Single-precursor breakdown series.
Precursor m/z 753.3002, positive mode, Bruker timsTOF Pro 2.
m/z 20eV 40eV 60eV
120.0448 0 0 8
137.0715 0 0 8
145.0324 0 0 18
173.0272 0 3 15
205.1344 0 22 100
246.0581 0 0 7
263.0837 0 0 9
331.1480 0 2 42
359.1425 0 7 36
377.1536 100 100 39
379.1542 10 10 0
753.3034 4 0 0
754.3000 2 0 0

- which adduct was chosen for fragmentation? [2M+H]+
- Composition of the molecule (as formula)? C19H24N2O4S
- 2D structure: O=C(CC1(C(=O)O)CCSC1)Nc1ccc(C(=O)NC2CCCC2)cc1
